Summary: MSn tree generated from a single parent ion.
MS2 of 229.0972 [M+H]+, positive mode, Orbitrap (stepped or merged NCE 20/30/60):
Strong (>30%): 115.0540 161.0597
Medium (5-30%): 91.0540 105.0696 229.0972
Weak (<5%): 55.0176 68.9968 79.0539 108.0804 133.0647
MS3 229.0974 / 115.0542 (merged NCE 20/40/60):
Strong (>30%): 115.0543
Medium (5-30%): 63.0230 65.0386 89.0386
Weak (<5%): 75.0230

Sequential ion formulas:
C13H13N2O2+, minus C4H6N2O2 gives C9H7+
Formula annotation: C13H12N2O2
Give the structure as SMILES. n1(Cc2ccc(C=CC(=O)O)cc2)ccnc1
Compound: ozagrel
